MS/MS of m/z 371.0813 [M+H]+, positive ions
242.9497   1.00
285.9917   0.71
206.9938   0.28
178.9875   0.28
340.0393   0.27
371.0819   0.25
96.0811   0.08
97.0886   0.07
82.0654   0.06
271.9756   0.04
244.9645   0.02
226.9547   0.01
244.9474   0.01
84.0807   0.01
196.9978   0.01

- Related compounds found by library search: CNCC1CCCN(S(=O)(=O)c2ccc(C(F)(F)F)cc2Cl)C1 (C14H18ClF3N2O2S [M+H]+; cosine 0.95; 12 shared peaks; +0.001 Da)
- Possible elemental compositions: C14H18ClF3N2O2S (+2.9 ppm), C11H15N8O3PS (+4.0 ppm), C14H20F2O5S2 (+5.4 ppm), C18H15N2O5P (+5.9 ppm), C13H16FN6O2PS (-10.0 ppm); 161 CHNOPSFCl formulas within 10 ppm
- From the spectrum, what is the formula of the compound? C14H18ClF3N2O2S
- Note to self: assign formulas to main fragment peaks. 340.0393 C13H14ClF3NO2S+, 285.9917 C9H8ClF3NO2S+, 242.9497 C7H3ClF3O2S+, 178.9875 C7H3ClF3+, 96.0811 C6H10N+
- Detected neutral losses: CH5N (methylamine) to 340.0393
- Which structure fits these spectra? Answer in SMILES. c1(Cl)ccc(S(=O)(=O)N2CCCC(CNC)C2)cc1C(F)(F)F
- Instrument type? Bruker timsTOF Pro 2
- Energy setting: 40 eV
- CCS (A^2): 180.5
